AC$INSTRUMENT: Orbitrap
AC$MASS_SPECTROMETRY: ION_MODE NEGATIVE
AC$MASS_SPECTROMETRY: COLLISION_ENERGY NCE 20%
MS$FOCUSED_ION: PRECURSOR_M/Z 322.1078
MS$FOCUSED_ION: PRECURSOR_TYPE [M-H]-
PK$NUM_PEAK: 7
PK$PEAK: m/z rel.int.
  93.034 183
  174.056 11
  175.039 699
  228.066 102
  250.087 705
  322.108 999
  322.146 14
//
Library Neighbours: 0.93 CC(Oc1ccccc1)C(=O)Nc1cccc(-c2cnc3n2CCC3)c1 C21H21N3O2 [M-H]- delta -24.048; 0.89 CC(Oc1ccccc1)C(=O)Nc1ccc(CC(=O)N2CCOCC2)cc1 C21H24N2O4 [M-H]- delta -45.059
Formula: C19H17NO4
Precursor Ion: C19H16NO4-
Smiles: c1c(C)c2ccc(NC(=O)C(C)Oc3ccccc3)cc2oc1=O
